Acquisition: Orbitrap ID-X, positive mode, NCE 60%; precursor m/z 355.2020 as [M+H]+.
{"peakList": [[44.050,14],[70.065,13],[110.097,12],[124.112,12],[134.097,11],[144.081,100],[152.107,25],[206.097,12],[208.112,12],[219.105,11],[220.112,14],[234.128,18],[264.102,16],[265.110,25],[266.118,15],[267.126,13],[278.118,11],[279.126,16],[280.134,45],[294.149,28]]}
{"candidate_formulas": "C13H28ClFN6O2 (+0.3 ppm), C21H26N2O3 (+1.1 ppm), C11H27FN8O2S (-4.1 ppm); 21 CHNOPSFCl formulas within 5 ppm", "formula": "C21H26N2O3", "class": "Eburnan-type alkaloids", "np_class": "Alkaloids / Tryptophan alkaloids", "smiles": "CCC12CCCN3CCc4c(n(c5ccccc45)C(O)(C(=O)OC)C1)C32", "name": "vincamine", "reported_from": "Vinca minor, Vinca major, Vinca erecta, Vinca herbacea, among others"}
